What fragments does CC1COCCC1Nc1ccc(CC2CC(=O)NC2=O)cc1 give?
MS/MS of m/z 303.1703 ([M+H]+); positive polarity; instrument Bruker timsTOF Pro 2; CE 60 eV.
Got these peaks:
{106.0659, 100} [C7H8N+]; {79.0553, 16} [C6H7+]; {77.0397, 11} [C6H5+]; {81.0710, 9} [C6H9+]; {118.0657, 7} [C8H8N+]; {119.0731, 6} [C8H9N+]; {144.0815, 5} [C10H10N+]; {91.0550, 3} [C7H7+]; {90.0471, 3} [C7H6+]; {130.0662, 3} [C9H8N+]; {89.0394, 3} [C7H5+]; {115.0546, 3} [C9H7+]
CCS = 175.9
